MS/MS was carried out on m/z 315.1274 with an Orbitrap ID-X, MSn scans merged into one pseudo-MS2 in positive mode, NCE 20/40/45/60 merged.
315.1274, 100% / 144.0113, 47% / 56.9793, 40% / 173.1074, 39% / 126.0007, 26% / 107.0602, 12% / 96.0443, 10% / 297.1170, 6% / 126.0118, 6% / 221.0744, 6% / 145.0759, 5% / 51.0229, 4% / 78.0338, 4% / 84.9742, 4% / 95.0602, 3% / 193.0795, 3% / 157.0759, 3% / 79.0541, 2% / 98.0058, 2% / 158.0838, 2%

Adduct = [M+H]+
Neutral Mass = 314.1201
Formula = C16H18N4OS
Neutral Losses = H2O (water) to 297.1170
Rdbe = 10
Groups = amide, pyridine, pyrrolidine, thiazole
Smiles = c1(C)nc(C(=O)N2CCC3CN(c4ccccn4)CC32)cs1
Name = 2-[1-(2-methyl-1,3-thiazole-4-carbonyl)-octahydropyrrolo[2,3-c]pyrrol-5-yl]pyridine
